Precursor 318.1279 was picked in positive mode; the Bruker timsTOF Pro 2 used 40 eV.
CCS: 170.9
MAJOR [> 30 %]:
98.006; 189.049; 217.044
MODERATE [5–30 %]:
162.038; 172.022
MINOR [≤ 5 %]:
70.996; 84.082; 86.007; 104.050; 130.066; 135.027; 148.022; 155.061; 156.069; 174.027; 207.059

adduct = [M+H]+
neutral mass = 317.1198
precursor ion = C16H20N3O2S+
fragments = 217.044 C11H9N2OS+, 189.049 C10H9N2S+, 98.006 C4H4NS+
diagnostic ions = 84.082 = tetrahydropyridinium (piperidine type)
formula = C16H19N3O2S
rdbe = 9
groups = amide; alcohol; aniline nitrogen; benzene ring; piperidine
smiles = c1c(NCc2cnsc2)cccc1C(=O)N1CCCC(O)C1
name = 1-(3-{[(1,2-thiazol-4-yl)methyl]amino}benzoyl)piperidin-3-ol
